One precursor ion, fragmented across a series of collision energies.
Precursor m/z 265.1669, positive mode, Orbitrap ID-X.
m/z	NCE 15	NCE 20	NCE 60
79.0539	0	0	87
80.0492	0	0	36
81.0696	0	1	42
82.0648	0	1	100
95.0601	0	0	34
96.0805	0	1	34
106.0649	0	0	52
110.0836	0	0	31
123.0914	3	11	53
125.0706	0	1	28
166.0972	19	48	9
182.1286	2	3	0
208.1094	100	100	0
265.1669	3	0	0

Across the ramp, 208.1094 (C10H14N3O2+) is the base peak at the low end and 82.0648 (C5H8N+) at the high end.
Question: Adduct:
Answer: [M+H]+
Question: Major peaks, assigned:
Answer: 208.1094 C10H14N3O2+, 166.0972 C8H12N3O+, 125.0706 C6H9N2O+, 123.0914 C7H11N2+, 110.0836 C6H10N2+, 106.0649 C7H8N+, 96.0805 C6H10N+, 95.0601 C5H7N2+
Question: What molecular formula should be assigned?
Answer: C13H20N4O2
Question: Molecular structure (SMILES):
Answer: C1CN(C(=O)NC2CC2)CCC1Cc1noc(C)n1
